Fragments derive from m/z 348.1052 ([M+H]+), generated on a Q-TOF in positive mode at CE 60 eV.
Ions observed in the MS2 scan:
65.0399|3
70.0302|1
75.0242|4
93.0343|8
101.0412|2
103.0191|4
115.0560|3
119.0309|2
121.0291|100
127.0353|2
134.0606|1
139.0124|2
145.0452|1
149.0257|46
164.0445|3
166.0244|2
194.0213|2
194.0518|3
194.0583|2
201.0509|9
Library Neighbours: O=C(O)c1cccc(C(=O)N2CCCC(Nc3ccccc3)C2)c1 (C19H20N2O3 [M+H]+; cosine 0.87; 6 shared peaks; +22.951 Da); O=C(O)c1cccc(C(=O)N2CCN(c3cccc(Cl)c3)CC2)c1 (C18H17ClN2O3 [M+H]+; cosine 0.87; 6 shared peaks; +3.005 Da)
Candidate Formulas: C10H22FN3O5S2 (-1.6 ppm), C18H15F2NO4 (+2.9 ppm), C10H20ClF2N5O2S (-4.3 ppm); 86 CHNOPSFCl formulas within 10 ppm
Formula: C18H15F2NO4
Precursor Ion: C18H16F2NO4+
Smiles: O=C(O)c1cccc(C(=O)N2CCOC(c3ccc(F)c(F)c3)C2)c1
Name: 3-[2-(3,4-difluorophenyl)morpholine-4-carbonyl]benzoic acid
